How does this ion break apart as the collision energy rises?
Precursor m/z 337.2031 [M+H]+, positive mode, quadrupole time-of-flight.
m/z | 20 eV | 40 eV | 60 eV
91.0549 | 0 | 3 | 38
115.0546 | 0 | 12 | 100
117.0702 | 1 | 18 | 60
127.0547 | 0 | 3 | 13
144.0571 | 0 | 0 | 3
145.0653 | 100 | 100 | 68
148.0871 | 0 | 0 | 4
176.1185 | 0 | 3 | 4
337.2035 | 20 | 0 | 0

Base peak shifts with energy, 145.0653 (C10H9O+) first, then 115.0546 (C9H7+) at the top of the ramp.
- Elemental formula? C20H24N4O
- Structural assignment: Cc1ccc(N2CCCC(NCC3=Cc4ccccc4OC3)C2)nn1
